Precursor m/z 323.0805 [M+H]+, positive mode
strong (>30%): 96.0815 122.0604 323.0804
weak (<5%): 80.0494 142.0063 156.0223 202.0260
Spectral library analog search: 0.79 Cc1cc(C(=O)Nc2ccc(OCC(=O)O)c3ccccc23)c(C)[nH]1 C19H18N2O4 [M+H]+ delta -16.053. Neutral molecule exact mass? 322.0720. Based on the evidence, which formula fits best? C15H15ClN2O4. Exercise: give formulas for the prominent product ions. 122.0604 C7H8NO+; 96.0815 C6H10N+; 80.0494 C5H6N+. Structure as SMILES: Cc1cc(C(=O)Nc2ccc(OCC(=O)O)c(Cl)c2)c(C)[nH]1. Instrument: Bruker timsTOF Pro 2. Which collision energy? 20 eV.
